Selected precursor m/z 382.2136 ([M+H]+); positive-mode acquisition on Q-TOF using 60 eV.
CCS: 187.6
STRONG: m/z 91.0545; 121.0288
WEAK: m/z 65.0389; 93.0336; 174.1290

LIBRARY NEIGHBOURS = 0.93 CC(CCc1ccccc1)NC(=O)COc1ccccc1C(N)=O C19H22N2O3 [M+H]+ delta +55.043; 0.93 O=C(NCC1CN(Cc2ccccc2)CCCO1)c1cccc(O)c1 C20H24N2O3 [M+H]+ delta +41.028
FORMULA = C22H27N3O3
PRECURSOR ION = C22H28N3O3+
FRAGMENTS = 121.0288 C7H5O2+; 93.0336 C6H5O+; 91.0545 C7H7+
DIAGNOSTIC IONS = 91.0545 = benzyl/tropylium
RDBE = 11
SMILES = CN(C(=O)c1ccccc1OCC(N)=O)C1CCN(Cc2ccccc2)CC1
NAME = N-(1-benzylpiperidin-4-yl)-2-(carbamoylmethoxy)-N-methylbenzamide
